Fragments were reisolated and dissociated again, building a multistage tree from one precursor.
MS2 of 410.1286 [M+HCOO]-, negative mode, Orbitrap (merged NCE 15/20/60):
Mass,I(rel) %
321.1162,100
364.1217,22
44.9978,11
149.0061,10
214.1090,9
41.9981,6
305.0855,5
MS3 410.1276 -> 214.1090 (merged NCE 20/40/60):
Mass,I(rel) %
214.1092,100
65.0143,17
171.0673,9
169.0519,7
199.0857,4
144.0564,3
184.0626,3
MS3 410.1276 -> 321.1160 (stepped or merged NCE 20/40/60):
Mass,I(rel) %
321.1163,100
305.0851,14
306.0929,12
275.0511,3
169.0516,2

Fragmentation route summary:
C20H20N5O3S- -(C2H3NO3)-> C18H17N4S-
What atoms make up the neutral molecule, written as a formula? C19H19N5OS
Q: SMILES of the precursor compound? CCc1c(C#N)c(SC(C(N)=O)c2ccccc2)nc(N(C)C)c1C#N
